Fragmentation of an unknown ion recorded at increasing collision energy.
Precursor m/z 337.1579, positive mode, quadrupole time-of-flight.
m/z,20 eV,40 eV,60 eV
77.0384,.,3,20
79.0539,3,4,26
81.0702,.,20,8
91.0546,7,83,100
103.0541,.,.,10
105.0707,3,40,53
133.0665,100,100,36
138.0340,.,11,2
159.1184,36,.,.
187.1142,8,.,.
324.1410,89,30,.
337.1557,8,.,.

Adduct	[M+H]+
Fragments	105.0707 C8H9+, 91.0546 C7H7+, 77.0384 C6H5+
Formula	C17H24N2O3S
Smiles	c1cc(C(=O)NC2CCN(S(=O)(=O)C3CC3)CC2)cc(C)c1C
Name	N-[1-(cyclopropanesulfonyl)piperidin-4-yl]-3,4-dimethylbenzamide
